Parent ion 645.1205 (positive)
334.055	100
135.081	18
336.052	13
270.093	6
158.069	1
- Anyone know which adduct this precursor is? [2M+Na]+
- Composition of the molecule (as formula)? C14H17NO3S2
- Which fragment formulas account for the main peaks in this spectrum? 334.055 C14H17NNaO3S2+; 135.081 C9H11O+
- Can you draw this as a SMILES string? CCOc1ccccc1CS(=O)(=O)Cc1csc(C)n1
- Instrument: Bruker timsTOF Pro 2
- Collision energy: 40 eV
- Collision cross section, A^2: 241.5
